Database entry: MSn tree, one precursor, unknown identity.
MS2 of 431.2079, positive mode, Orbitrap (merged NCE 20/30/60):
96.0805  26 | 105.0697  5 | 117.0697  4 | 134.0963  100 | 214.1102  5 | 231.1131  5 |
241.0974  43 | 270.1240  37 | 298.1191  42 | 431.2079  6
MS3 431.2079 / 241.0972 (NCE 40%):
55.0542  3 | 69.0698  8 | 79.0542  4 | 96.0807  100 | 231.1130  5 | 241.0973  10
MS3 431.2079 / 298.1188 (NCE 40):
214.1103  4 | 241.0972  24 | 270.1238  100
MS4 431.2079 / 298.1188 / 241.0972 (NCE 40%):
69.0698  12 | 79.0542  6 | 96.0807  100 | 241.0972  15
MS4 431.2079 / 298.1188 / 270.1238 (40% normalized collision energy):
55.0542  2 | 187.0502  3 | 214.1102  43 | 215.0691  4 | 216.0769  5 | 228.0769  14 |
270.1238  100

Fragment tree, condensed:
C25H27N4O3+, minus C11H14N2O gives C14H13N2O2+
C25H27N4O3+, minus C9H11N gives C16H16N3O3+, minus C2H3NO gives C14H13N2O2+
C25H27N4O3+, minus C9H11N gives C16H16N3O3+, minus CO gives C15H16N3O2+
{"adduct": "[M+H]+", "formula": "C25H26N4O3", "smiles": "O=C(NCC(=O)N1CCc2ccccc2C1)c1ccc2c(=O)n3c(nc2c1)CCCCC3"}
